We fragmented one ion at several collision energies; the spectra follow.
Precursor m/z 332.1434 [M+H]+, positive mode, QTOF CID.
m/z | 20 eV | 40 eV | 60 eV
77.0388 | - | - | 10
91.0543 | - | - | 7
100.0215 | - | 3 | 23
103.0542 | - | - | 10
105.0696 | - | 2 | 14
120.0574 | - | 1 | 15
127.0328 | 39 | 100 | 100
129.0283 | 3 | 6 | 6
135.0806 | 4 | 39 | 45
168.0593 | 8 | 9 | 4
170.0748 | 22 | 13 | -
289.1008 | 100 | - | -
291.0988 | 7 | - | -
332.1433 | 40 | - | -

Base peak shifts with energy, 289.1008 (C15H17N2O2S+) first, then 127.0328 (C5H7N2S+) at the top of the ramp.
FRAGMENTS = 289.1008 C15H17N2O2S+; 170.0748 C7H12N3S+; 135.0806 C9H11O+; 127.0328 C5H7N2S+; 105.0696 C8H9+
FORMULA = C17H21N3O2S
SMILES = COc1cc(CC(=O)Nc2nc3c(s2)CN(C)CC3)ccc1C
